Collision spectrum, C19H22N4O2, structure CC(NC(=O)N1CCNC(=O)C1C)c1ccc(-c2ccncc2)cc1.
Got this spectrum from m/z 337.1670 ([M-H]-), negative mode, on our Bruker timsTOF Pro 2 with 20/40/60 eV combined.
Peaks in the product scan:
Major, 30-100%: 113.0725 154.0645 223.0875 337.1679. Moderate, 5-30%: 84.0444. Minor, 0-5%: 111.0559 208.0674.
Collision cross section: 202.0
